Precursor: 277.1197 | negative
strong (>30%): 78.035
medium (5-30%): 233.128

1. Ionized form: [M-H]-
2. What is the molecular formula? C14H18N2O4
3. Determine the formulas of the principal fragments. 233.128 C13H17N2O2-; 78.035 C5H4N-
4. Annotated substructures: carboxylic acid, amide, pyridine
5. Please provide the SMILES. CC(NC(=O)c1ccc(C(=O)O)nc1)C1CCOCC1
6. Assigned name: 5-{[1-(oxan-4-yl)ethyl]carbamoyl}pyridine-2-carboxylic acid
7. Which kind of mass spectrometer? Bruker timsTOF Pro 2
8. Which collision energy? 40 eV
9. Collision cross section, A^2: 166.9
